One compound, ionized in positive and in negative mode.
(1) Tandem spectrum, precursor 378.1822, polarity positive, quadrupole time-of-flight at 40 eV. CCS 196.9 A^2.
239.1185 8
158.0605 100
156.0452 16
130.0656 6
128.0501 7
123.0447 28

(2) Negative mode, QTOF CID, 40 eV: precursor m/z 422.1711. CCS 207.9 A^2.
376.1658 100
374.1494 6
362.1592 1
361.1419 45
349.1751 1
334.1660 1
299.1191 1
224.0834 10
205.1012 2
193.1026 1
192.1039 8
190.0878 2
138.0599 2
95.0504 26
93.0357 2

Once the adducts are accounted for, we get 377.1749 from 378.1822 as [M+H]+; 377.1729 from 422.1711 as [M+HCOO]-.
formula	C22H23N3O3
fragments	from the [M+HCOO]- precursor, 376.1658 C22H22N3O3-; 224.0834 C13H10N3O-; 192.1039 C11H14NO2-; 95.0504 C6H7O-
smiles	Cc1cc(C(=O)NC2CCN(C(=O)c3cccc4ncccc34)CC2)c(C)o1
